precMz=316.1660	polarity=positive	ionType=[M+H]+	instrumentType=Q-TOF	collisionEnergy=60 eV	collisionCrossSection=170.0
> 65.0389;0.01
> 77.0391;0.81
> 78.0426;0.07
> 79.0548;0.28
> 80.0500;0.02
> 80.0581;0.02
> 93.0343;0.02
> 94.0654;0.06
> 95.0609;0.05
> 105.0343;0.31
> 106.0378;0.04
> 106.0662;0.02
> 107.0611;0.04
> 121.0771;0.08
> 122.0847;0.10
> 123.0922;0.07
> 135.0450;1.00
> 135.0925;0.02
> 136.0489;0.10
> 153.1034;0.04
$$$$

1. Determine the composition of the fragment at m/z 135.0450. C8H7O2+
2. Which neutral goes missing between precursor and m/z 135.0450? C9H15N3O
3. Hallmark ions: 77.0391 = phenyl
4. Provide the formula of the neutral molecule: C17H21N3O3
5. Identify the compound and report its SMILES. C1Oc2cccc(CNCC3CCOC3c3ccnn3C)c2O1
6. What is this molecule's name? [(1,3-dioxaindan-4-yl)methyl]({[(2R,3S)-2-(1-methyl-1H-pyrazol-5-yl)oxolan-3-yl]methyl})amine
